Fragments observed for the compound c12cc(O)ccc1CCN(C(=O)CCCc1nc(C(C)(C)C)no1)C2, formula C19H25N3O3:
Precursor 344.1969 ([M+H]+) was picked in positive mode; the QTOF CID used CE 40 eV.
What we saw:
- DOMINANT (over 30%): 218.119 [C13H16NO2+] 150.092 [C9H12NO+] 121.065 [C8H9O+]
- INTERMEDIATE (5 to 30%): 133.066 [C9H9O+] 176.071 [C10H10NO2+] 246.113 105.071 [C8H9+]
